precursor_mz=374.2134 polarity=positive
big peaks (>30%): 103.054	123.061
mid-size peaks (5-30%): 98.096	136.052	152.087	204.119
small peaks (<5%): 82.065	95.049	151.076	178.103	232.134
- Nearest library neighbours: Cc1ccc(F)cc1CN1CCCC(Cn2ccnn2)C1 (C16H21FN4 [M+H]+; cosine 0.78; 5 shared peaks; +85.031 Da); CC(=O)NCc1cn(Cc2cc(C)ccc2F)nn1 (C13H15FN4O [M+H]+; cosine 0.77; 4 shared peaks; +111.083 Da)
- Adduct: [M+H]+
- Possible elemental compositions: C15H34ClFN3O2P (0.0 ppm), C22H28FNO3 (+2.1 ppm), C12H26F3N7O3 (+3.2 ppm), C20H25F2N5 (-4.5 ppm); 24 CHNOPSFCl formulas within 5 ppm
- Chemical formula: C22H28FNO3
- Class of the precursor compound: Benzenoids > Benzene and substituted derivatives > Methoxybenzenes
- Identified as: Volinanserin
- 2D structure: COc1cccc(C(O)C2CCN(CCc3ccc(F)cc3)CC2)c1OC
- MS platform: Orbitrap ID-X
- CE: NCE 60%
